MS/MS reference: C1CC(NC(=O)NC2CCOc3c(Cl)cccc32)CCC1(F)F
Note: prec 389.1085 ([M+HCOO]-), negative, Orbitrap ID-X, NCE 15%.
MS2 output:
mass/charge = 343.103; 44.998; 389.108; 182.037
abundance = 100; 81; 40; 18
label = C16H18ClF2N2O2-; -; -; C9H9ClNO-
